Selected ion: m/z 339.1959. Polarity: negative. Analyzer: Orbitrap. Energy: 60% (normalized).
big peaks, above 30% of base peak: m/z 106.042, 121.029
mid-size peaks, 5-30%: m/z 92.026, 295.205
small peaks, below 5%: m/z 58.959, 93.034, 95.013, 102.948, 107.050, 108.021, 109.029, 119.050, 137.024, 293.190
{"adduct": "[M-H]-", "neutral_mass": "340.2038", "precursor_ion": "C22H27O3-", "fragments": "295.205 C21H27O-; 121.029 C7H5O2-; 108.021 C6H4O2-; 106.042 C7H6O-; 92.026 C6H4O-", "neutral_losses": "CO2 (carbon dioxide) to 295.205", "formula": "C22H28O3", "rdbe": "9", "class": "Phenylpropanoids and polyketides / Stilbenes", "groups": "carboxylic acid, phenol, benzene ring", "smiles": "CCCCCCCc1ccc(CCc2cccc(O)c2C(=O)O)cc1"}
